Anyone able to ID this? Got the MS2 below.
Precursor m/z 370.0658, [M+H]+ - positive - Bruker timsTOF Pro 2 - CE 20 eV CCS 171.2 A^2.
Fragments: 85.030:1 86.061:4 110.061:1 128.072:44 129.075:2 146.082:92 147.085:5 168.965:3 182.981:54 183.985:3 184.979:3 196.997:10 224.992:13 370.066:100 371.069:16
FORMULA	C16H20BrNO4
SMILES	CC(CC(=O)N1CCOC(CC(=O)O)C1)c1ccccc1Br
